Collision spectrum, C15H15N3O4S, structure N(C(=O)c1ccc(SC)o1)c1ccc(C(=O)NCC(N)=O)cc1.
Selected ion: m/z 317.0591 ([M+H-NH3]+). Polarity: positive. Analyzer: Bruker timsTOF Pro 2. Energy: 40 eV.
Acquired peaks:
dominant (>30%): 85.011 [C4H5S+]; 141.001 [C6H5O2S+]. intermediate (5-30%): 113.006 [C5H5OS+]; 121.029; 142.997; 260.038 [C13H10NO3S+]. minor (<5%): 140.017 [C6H6NOS+].
CCS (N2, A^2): 179.4
